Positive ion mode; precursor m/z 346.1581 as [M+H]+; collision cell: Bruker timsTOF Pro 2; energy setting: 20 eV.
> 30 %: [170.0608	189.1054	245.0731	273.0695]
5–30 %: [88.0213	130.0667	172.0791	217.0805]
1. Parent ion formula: C18H24N3O2S+
2. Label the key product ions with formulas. 273.0695 C14H13N2O2S+; 245.0731 C13H13N2OS+; 189.1054 C8H17N2OS+
3. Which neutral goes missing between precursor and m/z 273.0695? C4H11N
4. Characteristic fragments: 130.0667 = indolylmethyl (quinolinium)
5. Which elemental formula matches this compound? C18H23N3O2S
6. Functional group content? amide, thioether, benzene ring, indole
7. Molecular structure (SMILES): N(C(=O)C1CSCN1C(=O)Cc1c[nH]c2ccccc12)C(C)CC
